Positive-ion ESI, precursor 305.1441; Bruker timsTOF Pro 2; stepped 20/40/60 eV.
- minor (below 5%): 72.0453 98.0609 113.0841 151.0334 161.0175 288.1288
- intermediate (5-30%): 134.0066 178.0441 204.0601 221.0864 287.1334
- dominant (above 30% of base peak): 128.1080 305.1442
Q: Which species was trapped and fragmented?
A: [M+H]+
Q: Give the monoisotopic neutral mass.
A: 304.1358
Q: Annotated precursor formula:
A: C15H21N4OS+
Q: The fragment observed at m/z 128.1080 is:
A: C7H14NO+
Q: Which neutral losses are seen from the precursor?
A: H2O (water) to 287.1334
Q: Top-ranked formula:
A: C15H20N4OS
Q: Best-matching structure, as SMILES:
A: CC(C)(C)C(=O)NCCNc1cncc(-c2cccs2)n1
